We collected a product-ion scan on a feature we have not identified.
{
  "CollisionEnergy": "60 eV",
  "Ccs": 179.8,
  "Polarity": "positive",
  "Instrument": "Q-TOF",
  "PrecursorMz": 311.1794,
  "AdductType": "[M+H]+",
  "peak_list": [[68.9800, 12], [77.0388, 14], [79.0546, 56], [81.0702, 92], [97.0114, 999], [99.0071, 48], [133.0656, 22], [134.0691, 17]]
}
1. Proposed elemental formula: C16H26N2O2S
2. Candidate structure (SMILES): CC(CO)(NCC(=O)NCc1cccs1)C1CCCCC1
